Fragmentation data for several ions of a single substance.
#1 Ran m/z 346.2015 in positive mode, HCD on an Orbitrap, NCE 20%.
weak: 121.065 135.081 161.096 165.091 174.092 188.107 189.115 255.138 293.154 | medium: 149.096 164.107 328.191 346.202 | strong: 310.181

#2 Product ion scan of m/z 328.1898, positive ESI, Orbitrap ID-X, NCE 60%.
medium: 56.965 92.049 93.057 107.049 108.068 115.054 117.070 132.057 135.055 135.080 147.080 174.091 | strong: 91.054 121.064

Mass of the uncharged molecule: 345.1942 from 346.2015 as [M+H]+, 345.1931 from 328.1898 as [M+H-H2O]+.
Formula: C20H27NO4
Fragments: from the [M+H]+ precursor, 328.191 C20H26NO3+, 310.181 C20H24NO2+, 164.107 C10H14NO+, 149.096 C10H13O+
Smiles: COc1ccc(C(O)C(C)NC(C)C(O)c2ccc(OC)cc2)cc1
